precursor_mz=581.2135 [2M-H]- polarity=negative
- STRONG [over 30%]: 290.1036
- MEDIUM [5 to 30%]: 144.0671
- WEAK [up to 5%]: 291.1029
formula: C15H17NO5
rdbe: 8
smiles: O=C(O)CC1CN(C(=O)C2COc3ccccc32)CCO1
name: 2-[4-(2,3-dihydro-1-benzofuran-3-carbonyl)morpholin-2-yl]acetic acid
instrument: Bruker timsTOF Pro 2
collision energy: 20 eV
ccs: 228.4
